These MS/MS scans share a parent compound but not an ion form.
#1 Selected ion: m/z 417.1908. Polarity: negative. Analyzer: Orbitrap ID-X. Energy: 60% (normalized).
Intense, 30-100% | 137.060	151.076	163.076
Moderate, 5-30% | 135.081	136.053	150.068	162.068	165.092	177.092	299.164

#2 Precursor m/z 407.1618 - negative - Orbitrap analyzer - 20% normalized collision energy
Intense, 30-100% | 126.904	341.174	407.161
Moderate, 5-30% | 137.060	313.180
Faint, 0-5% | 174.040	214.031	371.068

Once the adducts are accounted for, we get 372.1926 from 417.1908 as [M+HCOO]-; 372.1924 from 407.1618 as [M+Cl]-.
Question: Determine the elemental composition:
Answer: C22H28O5
Question: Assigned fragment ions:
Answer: from the [M+HCOO]- precursor, 299.164 C19H23O3-, 163.076 C10H11O2-, 151.076 C9H11O2-, 150.068 C9H10O2-, 137.060 C8H9O2-
Question: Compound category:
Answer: Lipids and lipid-like molecules > Steroids and steroid derivatives > Hydroxysteroids
Question: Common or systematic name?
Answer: meprednisone
Question: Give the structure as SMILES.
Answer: CC1CC2C3CCC4=CC(=O)C=CC4(C)C3C(=O)CC2(C)C1(O)C(=O)CO
